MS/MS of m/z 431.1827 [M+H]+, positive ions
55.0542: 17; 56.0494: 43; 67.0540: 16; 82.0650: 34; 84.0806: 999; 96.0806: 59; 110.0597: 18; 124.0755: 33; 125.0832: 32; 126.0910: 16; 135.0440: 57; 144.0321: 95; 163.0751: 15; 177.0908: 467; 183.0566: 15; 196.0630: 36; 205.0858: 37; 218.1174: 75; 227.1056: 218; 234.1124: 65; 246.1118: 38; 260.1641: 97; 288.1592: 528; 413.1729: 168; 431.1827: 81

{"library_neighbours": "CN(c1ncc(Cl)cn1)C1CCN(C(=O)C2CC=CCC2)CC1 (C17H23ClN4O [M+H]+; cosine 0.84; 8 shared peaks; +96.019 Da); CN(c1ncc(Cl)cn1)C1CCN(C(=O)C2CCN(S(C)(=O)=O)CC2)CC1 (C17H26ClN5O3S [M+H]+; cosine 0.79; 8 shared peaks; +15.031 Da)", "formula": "C22H27ClN4O3", "precursor_ion": "C22H28ClN4O3+", "fragments": "288.1592 C17H22NO3+, 177.0908 C11H13O2+, 84.0806 C5H10N+", "smiles": "C1CN(C(=O)COc2cccc3c2OC(C)(C)C3)CCC1N(C)c1ncc(Cl)cn1", "instrument": "Orbitrap ID-X", "collision_energy": "30% (normalized)"}
